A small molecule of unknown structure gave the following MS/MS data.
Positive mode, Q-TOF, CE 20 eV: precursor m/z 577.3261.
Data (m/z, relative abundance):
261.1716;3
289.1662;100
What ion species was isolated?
[2M+H]+
Neutral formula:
C15H20N4O2
Resolved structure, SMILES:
O=C(c1[nH]nc2c1CCCC2)N1CCN(C2CC2)C(=O)C1
